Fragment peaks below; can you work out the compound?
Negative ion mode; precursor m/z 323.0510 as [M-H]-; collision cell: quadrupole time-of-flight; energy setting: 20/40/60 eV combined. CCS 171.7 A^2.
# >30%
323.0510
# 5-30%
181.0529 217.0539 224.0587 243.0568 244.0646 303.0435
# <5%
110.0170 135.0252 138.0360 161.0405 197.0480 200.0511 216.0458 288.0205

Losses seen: FH (hydrogen fluoride) to 303.0435
What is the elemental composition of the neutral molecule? C14H13FN2O4S
What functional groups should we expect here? amide; methoxy; aniline nitrogen; sulfonamide; benzene ring; aryl fluoride
Propose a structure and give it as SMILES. COc1ccc(S(=O)(=O)Nc2cccc(C(N)=O)c2)c(F)c1
